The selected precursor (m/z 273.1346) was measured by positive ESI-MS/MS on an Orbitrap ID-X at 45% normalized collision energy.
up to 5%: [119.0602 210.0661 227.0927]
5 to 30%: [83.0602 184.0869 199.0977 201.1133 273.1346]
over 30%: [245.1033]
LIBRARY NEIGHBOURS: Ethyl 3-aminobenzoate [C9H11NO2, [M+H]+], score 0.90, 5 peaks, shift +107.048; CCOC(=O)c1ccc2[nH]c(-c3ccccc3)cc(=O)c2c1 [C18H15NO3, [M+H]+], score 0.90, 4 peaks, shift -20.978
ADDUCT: [M+H]+
CANDIDATE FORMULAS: C14H16N4O2 (0.0 ppm), C9H17ClN8 (+3.1 ppm), C9H19F3N4S (-3.4 ppm), C13H20O6 (+4.9 ppm); 11 CHNOPSFCl formulas within 5 ppm
FORMULA: C14H16N4O2
PRECURSOR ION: C14H17N4O2+
FRAGMENTS: 245.1033 C12H13N4O2+; 210.0661 C12H8N3O+; 201.1133 C11H13N4+; 199.0977 C11H11N4+; 184.0869 C11H10N3+
RDBE: 9
GROUPS: ester, aniline nitrogen, benzene ring, pyrimidine
SMILES: CCOC(=O)c1ccc(Nc2nc(C)cc(N)n2)cc1
